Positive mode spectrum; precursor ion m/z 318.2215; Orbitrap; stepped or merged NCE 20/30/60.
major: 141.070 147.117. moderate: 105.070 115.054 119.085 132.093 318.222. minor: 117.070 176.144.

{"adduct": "[M+H]+", "formula": "C23H27N", "class": "Benzenoids > Naphthalenes", "smiles": "CN(Cc1ccc(C(C)(C)C)cc1)Cc1cccc2ccccc12", "name": "butenafine"}
